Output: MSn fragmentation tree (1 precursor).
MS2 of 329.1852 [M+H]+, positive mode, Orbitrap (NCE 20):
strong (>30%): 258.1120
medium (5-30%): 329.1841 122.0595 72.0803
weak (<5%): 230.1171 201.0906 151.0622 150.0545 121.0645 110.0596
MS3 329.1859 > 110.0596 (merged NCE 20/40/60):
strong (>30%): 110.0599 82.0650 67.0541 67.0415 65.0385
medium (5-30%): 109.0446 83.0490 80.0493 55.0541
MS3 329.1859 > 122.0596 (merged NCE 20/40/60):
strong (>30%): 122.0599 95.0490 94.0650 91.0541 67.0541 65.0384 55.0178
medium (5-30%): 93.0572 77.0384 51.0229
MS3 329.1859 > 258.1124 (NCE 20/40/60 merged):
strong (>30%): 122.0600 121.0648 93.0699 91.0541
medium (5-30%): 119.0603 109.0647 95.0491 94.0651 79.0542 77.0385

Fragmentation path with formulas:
C19H25N2O3+ -(C13H17NO2)-> C6H8NO+
C19H25N2O3+ -(C12H17NO2)-> C7H8NO+
C19H25N2O3+ -(C4H9N)-> C15H16NO3+
{"formula": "C19H24N2O3", "smiles": "Cc1ccc(OCC(=O)NCC(c2ccco2)N2CCCC2)cc1", "name": "N-[2-(furan-2-yl)-2-(pyrrolidin-1-yl)ethyl]-2-(4-methylphenoxy)acetamide"}
